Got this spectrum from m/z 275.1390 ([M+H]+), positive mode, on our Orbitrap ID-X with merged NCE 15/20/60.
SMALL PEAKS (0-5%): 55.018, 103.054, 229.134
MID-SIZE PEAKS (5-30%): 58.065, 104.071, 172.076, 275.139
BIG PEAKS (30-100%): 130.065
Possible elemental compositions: C15H18N2O3 (-0.1 ppm), C13H20F2N2S (+0.7 ppm), C8H18N8OS (-2.6 ppm), C10H21F3N2OS (-3.4 ppm); 11 CHNOPSFCl formulas within 5 ppm. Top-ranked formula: C15H18N2O3. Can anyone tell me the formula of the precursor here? C15H19N2O3+. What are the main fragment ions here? 229.134 C14H17N2O+, 172.076 C11H10NO+, 130.065 C9H8N+, 104.071 C4H10NO2+, 58.065 C3H8N+. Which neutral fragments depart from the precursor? CH2O2 (formic acid (or H2O + CO)) to 229.134. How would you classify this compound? Amino acids, peptides, and analogues. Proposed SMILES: CCC(NC(=O)CCc1c[nH]c2ccccc12)C(=O)O.
